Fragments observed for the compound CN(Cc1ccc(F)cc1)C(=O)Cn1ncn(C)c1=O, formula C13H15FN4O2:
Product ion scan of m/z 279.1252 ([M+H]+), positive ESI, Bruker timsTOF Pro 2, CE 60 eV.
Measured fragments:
109.0452 [100] = C7H6F+; 83.0297 [36]; 89.0387 [6] = C7H5+
Collision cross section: 161.9
